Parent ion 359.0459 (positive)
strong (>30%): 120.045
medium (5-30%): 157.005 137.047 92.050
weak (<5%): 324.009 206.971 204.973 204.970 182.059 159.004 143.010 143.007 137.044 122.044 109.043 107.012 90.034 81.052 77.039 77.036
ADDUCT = [M+NH4]+
FORMULA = C14H12ClNO5S
PRECURSOR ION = C14H16ClN2O5S+
SMILES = COc1cc(S(=O)(=O)Nc2cccc(C(=O)O)c2)ccc1Cl
NAME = 3-(4-chloro-3-methoxybenzenesulfonamido)benzoic acid
INSTRUMENT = Bruker timsTOF Pro 2
COLLISION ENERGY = stepped 20/40/60 eV
CCS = 183.5
